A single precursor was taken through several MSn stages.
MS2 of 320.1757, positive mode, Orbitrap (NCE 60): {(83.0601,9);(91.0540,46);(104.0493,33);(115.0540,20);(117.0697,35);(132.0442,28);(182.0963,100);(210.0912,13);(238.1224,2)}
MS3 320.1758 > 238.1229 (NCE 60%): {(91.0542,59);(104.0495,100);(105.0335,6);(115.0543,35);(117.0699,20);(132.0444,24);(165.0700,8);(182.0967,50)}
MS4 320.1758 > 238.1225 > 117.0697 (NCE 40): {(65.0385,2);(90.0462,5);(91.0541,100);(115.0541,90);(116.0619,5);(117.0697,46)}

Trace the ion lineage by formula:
C20H22N3O+ -(C4H6N2)-> C16H16NO+
{"adduct": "[M+H]+", "formula": "C20H21N3O", "smiles": "O=C(N)C(CCn1ccnc1C)(c1ccccc1)c1ccccc1", "name": "Imidafenacin"}
